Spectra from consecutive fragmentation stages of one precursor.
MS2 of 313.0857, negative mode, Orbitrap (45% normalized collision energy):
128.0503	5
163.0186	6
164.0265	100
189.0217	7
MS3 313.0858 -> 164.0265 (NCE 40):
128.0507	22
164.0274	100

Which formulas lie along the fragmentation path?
C16H14ClN4O- -(C7H7N3O)-> C9H7ClN-
{"adduct": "[M-H]-", "formula": "C16H15ClN4O", "smiles": "Cc1cc(Cl)cc2cc(C(=O)N3Cc4cnn(C)c4C3)[nH]c12"}
